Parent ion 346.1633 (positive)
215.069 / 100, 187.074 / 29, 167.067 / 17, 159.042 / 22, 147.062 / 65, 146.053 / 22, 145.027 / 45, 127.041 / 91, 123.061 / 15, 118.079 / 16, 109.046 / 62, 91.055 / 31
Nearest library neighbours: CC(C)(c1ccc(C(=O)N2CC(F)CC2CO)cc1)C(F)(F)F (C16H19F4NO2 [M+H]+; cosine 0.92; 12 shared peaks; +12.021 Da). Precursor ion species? [M+H]+. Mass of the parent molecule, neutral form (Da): 345.1552. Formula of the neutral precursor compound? C17H22F3NO3. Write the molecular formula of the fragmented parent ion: C17H23F3NO3+. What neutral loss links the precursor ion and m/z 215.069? C4H12F3N. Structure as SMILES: COC1CC(CO)N(C(=O)c2ccc(C(C)(C)C(F)(F)F)cc2)C1. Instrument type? Bruker timsTOF Pro 2. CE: 60 eV. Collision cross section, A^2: 181.0.
